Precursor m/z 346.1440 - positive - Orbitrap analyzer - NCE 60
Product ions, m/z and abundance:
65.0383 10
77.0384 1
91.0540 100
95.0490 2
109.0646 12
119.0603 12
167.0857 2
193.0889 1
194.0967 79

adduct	[M+H]+
formula	C22H19NO3
rdbe	14
groups	ester, methoxy, benzene ring
smiles	c1(C)ccc(N=C(Oc2ccccc2C(=O)OC)c2ccccc2)cc1
